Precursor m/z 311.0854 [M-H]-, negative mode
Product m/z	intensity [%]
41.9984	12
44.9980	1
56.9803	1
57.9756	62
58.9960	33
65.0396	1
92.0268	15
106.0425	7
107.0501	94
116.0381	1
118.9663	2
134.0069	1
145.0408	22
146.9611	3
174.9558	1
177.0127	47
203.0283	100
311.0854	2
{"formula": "C17H16N2O2S", "fragments": "203.0283 C10H7N2OS-; 177.0127 C8H5N2OS-; 145.0408 C8H5N2O-; 107.0501 C7H7O-; 106.0425 C7H6O-; 92.0268 C6H4O-; 58.9960 C2H3S-; 41.9984 CNO-", "smiles": "c1c(C)cccc1OCCSc1nc(=O)c2ccccc2[nH]1", "instrument": "Orbitrap ID-X, MSn scans merged into one pseudo-MS2", "collision_energy": "merged NCE 15/20/40/60"}
